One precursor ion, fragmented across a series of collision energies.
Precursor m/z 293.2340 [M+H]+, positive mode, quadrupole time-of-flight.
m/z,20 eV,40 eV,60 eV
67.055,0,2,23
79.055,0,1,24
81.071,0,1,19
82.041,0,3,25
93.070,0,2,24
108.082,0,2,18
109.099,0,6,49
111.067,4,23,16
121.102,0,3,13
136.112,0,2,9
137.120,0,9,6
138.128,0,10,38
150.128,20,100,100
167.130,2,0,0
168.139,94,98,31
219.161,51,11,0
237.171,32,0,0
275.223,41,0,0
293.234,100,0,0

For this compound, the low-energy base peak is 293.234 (C16H29N4O+) and the high-energy base peak is 150.128 (C10H16N+).
formula: C16H28N4O
smiles: CC(C)(C)n1ncnc1CN1CCC2(O)CCCCC2C1
